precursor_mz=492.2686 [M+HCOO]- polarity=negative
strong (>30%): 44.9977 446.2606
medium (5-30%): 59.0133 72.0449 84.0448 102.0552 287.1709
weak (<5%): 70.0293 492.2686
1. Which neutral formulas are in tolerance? C16H38FN5O8 (-0.1 ppm), C26H39FNO2P (+0.3 ppm), C19H37N5O7 (+2.5 ppm), C22H42ClN3O2S (+4.0 ppm); 36 CHNOPSFCl formulas within 5 ppm
2. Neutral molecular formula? C19H37N5O7
3. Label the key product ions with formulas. 446.2606 C19H36N5O7-, 287.1709 C12H23N4O4-, 44.9977 CHO2-
4. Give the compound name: sisomicin
5. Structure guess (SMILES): CNC1C(O)C(OC2C(N)CC(N)C(OC3OC(CN)=CCC3N)C2O)OCC1(C)O
6. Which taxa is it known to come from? Micromonospora inyonensis
7. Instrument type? Orbitrap ID-X
8. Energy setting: merged NCE 15/20/60
